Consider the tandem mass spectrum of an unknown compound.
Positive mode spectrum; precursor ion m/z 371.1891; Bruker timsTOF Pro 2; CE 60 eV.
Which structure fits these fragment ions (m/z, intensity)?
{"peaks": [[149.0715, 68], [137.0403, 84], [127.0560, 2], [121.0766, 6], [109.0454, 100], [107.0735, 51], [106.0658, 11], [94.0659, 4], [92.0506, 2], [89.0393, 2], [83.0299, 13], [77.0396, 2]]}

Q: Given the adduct [M+H]+, what is the neutral mass? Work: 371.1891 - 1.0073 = 370.1818 Da.
The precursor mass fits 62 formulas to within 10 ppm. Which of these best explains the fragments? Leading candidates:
C17H24F2N4O3 +0.5 ppm, 100%
C13H23FN10S +1.7 ppm, 100%
C20H23FN4O2 +3.6 ppm, 100%
Explained-intensity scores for C20H23FN4O2 and C17H24F2N4O3 are indistinguishable; the molecular formula is C20H23FN4O2 (+3.6 ppm, RDBE 11).
Key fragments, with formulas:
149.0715 C8H9N2O+, loss of C12H15FN2O
137.0403 C8H6FO+, loss of C12H18N4O
109.0454 C7H6F+, loss of C13H18N4O2; fluorobenzyl
Suggested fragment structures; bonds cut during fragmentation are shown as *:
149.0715 *C(=O)NCc1ccncc1C
137.0403 *C(=O)c1ccc(C)c(F)c1
109.0454 *c1ccc(C)c(F)c1
This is 4-(3-fluoro-4-methylbenzoyl)-N-[(3-methylpyridin-4-yl)methyl]piperazine-1-carboxamide (C20H23FN4O2): Cc1ccc(C(=O)N2CCN(C(=O)NCc3ccncc3C)CC2)cc1F
